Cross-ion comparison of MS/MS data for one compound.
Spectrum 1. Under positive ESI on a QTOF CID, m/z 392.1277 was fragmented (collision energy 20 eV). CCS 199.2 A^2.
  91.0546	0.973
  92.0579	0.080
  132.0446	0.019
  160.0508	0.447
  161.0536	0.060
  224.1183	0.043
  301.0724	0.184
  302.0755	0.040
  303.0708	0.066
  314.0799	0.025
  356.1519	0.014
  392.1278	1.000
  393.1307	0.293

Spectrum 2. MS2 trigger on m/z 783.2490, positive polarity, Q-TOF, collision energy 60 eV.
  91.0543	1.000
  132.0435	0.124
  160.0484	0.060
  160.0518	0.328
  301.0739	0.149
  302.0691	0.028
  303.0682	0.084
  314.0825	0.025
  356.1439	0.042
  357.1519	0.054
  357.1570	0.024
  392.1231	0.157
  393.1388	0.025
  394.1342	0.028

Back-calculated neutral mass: 391.1204 from 392.1277 as [M+H]+; 391.1209 from 783.2490 as [2M+H]+.
- Which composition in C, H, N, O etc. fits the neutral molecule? C21H18ClN5O
- Peak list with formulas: from the [2M+H]+ precursor, 91.0543 C7H7+
- Which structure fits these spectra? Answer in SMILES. Cn1nnc2cc(C(=O)Nc3ccc(NCc4ccccc4)c(Cl)c3)ccc21
